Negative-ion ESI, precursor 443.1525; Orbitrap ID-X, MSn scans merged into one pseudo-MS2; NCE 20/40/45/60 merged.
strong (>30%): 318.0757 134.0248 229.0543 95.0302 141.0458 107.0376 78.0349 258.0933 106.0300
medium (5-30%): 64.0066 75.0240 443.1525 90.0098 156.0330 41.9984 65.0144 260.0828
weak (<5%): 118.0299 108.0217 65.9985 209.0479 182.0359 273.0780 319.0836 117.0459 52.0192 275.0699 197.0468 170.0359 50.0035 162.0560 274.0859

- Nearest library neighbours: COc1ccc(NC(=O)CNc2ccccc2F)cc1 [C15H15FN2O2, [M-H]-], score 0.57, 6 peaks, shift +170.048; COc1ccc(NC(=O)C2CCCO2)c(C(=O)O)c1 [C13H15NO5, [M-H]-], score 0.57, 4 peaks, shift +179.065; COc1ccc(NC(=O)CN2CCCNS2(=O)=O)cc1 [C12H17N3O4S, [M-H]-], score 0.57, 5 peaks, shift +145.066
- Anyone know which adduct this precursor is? [M-H]-
- Proposed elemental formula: C25H21FN4O3
- Note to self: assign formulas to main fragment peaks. 318.0757 C17H10N4O3-; 141.0458 C9H5N2-; 134.0248 C7H4NO2-; 95.0302 C6H4F-; 78.0349 C5H4N-
- Which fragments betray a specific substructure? 41.9984 = cyanate
- Please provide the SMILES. CCOc1ccc(NC(=O)c2cnn(-c3ccccc3)c2NC(=O)c2ccccc2F)cc1
